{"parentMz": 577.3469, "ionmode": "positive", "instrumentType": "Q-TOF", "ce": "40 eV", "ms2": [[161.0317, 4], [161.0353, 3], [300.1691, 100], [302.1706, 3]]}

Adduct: [2M+Na]+
Formula: C15H23N3O2
Fragments: 300.1691 C15H23N3NaO2+
Smiles: Cc1ccc(C(=O)N(CCO)CC2CCCCC2)nn1
Name: N-(cyclohexylmethyl)-N-(2-hydroxyethyl)-6-methylpyridazine-3-carboxamide
